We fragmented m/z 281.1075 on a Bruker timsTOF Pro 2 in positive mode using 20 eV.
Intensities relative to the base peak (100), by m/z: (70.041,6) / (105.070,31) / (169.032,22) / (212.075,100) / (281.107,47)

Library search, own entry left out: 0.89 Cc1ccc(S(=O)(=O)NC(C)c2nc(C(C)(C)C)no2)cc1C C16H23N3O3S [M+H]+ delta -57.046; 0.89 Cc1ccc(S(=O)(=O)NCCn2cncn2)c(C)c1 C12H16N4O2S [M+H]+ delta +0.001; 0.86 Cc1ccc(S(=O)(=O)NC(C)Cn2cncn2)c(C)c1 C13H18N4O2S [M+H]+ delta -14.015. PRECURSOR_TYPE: [M+H]+. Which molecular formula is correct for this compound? C12H16N4O2S. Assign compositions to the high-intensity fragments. 212.075 C10H14NO2S+; 169.032 C8H9O2S+; 105.070 C8H9+; 70.041 C2H4N3+. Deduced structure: c1cccc(S(=O)(=O)NCCn2cnnc2)c1CC.
